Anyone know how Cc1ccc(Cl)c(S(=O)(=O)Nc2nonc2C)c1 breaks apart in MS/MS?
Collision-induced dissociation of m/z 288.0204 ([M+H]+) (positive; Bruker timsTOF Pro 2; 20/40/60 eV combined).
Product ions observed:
major [>30%]: m/z 125.0154 [C7H6Cl+] 188.9772 [C7H6ClO2S+] 89.0384 [C7H5+]
moderate [5-30%]: m/z 98.9999 153.0217 90.0463 [C7H6+] 230.9990 288.0207 [C10H11ClN3O3S+]
CCS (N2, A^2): 156.1
